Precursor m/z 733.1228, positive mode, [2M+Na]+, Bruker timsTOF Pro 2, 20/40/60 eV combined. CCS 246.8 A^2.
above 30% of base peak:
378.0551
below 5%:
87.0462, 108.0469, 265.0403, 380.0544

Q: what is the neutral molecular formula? C14H17N3O4S2. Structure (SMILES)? Cc1nnc(COc2ccccc2S(=O)(=O)N2CC(CO)C2)s1.
